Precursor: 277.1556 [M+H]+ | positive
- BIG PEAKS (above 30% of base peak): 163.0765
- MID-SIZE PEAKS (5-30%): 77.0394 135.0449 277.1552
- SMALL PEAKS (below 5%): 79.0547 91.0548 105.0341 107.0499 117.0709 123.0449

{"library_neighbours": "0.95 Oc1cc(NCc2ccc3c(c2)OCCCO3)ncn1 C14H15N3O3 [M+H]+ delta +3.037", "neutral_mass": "276.1474", "formula": "C15H20N2O3", "precursor_ion": "C15H21N2O3+", "fragments": "163.0765 C10H11O2+; 135.0449 C8H7O2+; 77.0394 C6H5+", "diagnostic_ions": "91.0548 = benzyl/tropylium, 77.0394 = phenyl", "rdbe": "7", "smiles": "O=C1NCCCC1NCc1cccc2c1OCCCO2", "instrument": "Bruker timsTOF Pro 2", "collision_energy": "20/40/60 eV combined", "ccs": "163.6"}
